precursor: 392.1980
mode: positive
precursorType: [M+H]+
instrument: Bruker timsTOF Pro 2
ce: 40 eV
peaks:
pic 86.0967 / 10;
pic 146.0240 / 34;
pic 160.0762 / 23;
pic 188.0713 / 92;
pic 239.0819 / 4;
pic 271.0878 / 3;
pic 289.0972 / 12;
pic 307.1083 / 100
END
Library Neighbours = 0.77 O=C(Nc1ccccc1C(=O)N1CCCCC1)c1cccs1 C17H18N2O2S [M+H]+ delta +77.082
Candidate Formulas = C12H28ClF2N7O3 (-0.8 ppm), C23H25N3O3 (+2.9 ppm), C13H23F6N7 (-3.0 ppm); 78 CHNOPSFCl formulas within 10 ppm
Formula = C23H25N3O3
Fragments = 307.1083 C18H15N2O3+; 188.0713 C11H10NO2+; 146.0240 C8H4NO2+
Smiles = O=C(Nc1ccccc1C(=O)NC1CCCC1)c1cccc(N2CCCC2=O)c1
